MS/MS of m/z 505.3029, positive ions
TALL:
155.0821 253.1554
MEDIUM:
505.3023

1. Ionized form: [2M+H]+
2. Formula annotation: C13H20N2O3
3. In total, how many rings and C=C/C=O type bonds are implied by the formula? 5
4. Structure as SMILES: CC1(C2CC2)COCCN1C(=O)C1CCC(=O)N1
5. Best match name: (5S)-5-(3-cyclopropyl-3-methylmorpholine-4-carbonyl)pyrrolidin-2-one
6. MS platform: Bruker timsTOF Pro 2
7. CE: 20 eV
8. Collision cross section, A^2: 208.5
